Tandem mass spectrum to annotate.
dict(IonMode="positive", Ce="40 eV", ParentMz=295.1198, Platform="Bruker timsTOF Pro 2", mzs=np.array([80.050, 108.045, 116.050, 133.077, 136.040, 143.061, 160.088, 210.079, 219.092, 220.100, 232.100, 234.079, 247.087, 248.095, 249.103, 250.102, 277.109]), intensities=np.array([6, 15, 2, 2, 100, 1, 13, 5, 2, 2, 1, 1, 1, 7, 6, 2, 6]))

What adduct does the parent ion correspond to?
[M+H]+
Chemical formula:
C16H14N4O2
Elucidated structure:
Cc1ccc(C(=O)Nc2ccc(-c3cc[nH]n3)cc2)c(=O)[nH]1
Compound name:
6-methyl-2-oxo-N-[4-(1H-pyrazol-3-yl)phenyl]-1,2-dihydropyridine-3-carboxamide
